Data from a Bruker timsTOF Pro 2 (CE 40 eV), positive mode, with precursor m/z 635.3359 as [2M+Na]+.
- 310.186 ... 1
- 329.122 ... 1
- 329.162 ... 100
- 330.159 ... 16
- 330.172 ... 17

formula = C20H22N2O
fragments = 329.162 C20H22N2NaO+
rdbe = 11
